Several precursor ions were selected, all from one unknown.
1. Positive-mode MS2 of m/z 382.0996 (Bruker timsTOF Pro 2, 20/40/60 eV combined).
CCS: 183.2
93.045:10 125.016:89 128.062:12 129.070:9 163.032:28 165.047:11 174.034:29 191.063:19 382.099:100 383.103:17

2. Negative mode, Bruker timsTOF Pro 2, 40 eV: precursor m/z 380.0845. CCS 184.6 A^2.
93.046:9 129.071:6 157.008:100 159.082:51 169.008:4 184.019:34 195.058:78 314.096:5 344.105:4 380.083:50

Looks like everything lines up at 381.0923 from 382.0996 as [M+H]+, 381.0918 from 380.0845 as [M-H]- neutral.
Give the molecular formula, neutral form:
C17H20ClN3O3S
Main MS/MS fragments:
from the [M+H]+ precursor, 165.047 C10H10Cl+, 129.070 C10H9+, 128.062 C10H8+, 125.016 C7H6Cl+, 93.045 C5H5N2+
Name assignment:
2-({[4-(4-chlorophenyl)oxan-4-yl]methyl}amino)pyridine-3-sulfonamide
SMILES:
NS(=O)(=O)c1cccnc1NCC1(c2ccc(Cl)cc2)CCOCC1
